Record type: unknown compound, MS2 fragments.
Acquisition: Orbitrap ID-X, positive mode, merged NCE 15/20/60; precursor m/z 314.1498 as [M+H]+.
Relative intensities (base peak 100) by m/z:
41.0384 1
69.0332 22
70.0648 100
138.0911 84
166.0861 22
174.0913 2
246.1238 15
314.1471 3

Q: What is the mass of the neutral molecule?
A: 313.1426
Q: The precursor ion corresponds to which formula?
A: C17H20N3O3+
Q: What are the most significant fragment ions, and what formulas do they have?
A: 138.0911 C8H12NO+, 70.0648 C4H8N+, 69.0332 C4H5O+
Q: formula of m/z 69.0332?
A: C4H5O+
Q: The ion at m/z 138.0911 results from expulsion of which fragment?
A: C9H8N2O2
Q: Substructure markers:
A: 70.0648 = pyrrolinium (proline/pyrrolidine immonium)
Q: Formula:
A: C17H19N3O3
Q: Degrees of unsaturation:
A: 10
Q: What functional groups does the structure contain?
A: amide, methoxy, benzene ring, pyrrolidine
Q: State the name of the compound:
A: 5-(1-CYCLOPROPANECARBONYLPYRROLIDIN-2-YL)-3-(4-METHOXYPHENYL)-1,2,4-OXADIAZOLE
Q: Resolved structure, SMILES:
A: c1cc(OC)ccc1-c1noc(C2CCCN2C(=O)C2CC2)n1
